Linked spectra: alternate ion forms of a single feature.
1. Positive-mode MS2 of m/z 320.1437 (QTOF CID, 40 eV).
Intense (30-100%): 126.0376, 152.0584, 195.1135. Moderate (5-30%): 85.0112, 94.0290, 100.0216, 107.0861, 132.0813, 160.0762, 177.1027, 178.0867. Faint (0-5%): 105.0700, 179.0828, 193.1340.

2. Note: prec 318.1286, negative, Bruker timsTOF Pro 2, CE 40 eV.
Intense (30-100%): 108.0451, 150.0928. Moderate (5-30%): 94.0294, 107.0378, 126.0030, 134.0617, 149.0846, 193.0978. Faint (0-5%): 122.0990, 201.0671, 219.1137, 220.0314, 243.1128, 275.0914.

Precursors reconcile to 319.1364 from 320.1437 as [M+H]+; 319.1359 from 318.1286 as [M-H]-.
Question: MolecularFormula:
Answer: C16H21N3O2S
Question: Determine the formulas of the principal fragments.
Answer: from the [M+H]+ precursor, 195.1135 C10H15N2O2+, 178.0867 C10H12NO2+, 152.0584 C7H8N2O2+, 126.0376 C6H8NS+, 100.0216 C4H6NS+
Question: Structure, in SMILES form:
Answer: Cc1ncc(C(C)NC(=O)c2cc(O)nc(CC(C)C)c2)s1
